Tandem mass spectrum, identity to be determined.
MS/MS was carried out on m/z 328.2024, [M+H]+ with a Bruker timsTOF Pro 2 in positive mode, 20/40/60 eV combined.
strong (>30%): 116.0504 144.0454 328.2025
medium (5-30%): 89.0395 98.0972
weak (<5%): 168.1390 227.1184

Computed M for [M+H]+: 328.2024 - 1.0073 = 327.1951
Considering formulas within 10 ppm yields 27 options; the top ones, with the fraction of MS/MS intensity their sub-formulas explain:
C11H27ClFN7O +0.5 ppm, 67%
C19H25N3O2 +1.4 ppm, 100%
C14H26ClN7 +4.0 ppm, 72%
The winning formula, C19H25N3O2, shows a +1.4 ppm deviation and RDBE 9.
My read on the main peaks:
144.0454 C9H6NO+, loss of C10H20N2O
116.0504 C8H6N+, loss of C11H20N2O2
98.0972 C6H12N+, loss of C13H14N2O2
Fragment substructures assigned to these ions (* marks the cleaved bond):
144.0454 *C(=O)c1cc2ccccn2c1
116.0504 *c1cc2ccccn2c1
98.0972 *CN1CCC(*)CC1
Here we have N-{1-[(oxolan-3-yl)methyl]piperidin-4-yl}indolizine-2-carboxamide, C19H25N3O2, whose SMILES is O=C(NC1CCN(CC2CCOC2)CC1)c1cc2ccccn2c1.
